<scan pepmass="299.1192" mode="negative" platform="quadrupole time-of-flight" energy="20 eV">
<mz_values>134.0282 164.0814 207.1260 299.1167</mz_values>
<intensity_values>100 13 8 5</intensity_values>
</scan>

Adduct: [M-H]-
Formula: C12H20N4O3S
Smiles: CC(C)Cn1cc(NC(=O)N2CCS(=O)(=O)CC2)cn1
Name: N-[1-(2-methylpropyl)-1H-pyrazol-4-yl]-1,1-dioxo-1lambda6-thiomorpholine-4-carboxamide
